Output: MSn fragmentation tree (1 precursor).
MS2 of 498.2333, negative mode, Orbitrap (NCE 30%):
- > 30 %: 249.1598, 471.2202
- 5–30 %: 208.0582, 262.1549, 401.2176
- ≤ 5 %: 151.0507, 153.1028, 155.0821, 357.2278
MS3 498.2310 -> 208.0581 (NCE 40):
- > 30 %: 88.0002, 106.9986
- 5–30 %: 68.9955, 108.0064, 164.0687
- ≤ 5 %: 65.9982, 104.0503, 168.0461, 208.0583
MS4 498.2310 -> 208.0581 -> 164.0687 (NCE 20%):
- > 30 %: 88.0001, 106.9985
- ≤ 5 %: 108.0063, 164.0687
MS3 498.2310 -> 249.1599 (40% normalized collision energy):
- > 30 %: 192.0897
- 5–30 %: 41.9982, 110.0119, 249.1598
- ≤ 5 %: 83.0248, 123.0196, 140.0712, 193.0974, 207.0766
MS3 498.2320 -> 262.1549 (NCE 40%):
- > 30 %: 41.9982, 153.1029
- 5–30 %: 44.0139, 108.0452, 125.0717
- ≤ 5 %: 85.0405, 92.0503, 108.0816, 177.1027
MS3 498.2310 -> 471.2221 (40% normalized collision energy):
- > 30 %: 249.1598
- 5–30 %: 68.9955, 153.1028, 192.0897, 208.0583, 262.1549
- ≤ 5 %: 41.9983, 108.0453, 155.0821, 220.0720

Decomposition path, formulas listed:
C23H31F3N5O4- -(C9H10F3N3O2)-> C14H21N2O2-
C23H31F3N5O4- -(C9H11F3N2O2)-> C14H20N3O2-
C23H31F3N5O4- -(CHN)-> C22H30F3N4O4-
{"adduct": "[M-H]-", "formula": "C23H32F3N5O4", "smiles": "CC(C)(C)C(NC(=O)C(F)(F)F)C(=O)N1CC2C(C1C(=O)NC(C#N)CC1CCNC1=O)C2(C)C", "name": "Nirmatrelvir"}
